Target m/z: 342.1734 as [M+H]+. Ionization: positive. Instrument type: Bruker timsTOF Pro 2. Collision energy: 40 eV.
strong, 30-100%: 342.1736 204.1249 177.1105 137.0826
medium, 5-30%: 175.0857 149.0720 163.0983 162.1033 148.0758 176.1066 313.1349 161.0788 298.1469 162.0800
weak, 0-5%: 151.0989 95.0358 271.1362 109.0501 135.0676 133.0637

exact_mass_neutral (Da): 341.1652
Give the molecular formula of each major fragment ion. 204.1249 C10H14N5+; 163.0983 C8H11N4+; 148.0758 C9H10NO+
What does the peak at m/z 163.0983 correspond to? C8H11N4+
Neutral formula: C18H20FN5O
Compound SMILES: CCCc1cc(N2CCOC(c3cccc(F)c3)C2)n2ncnc2n1
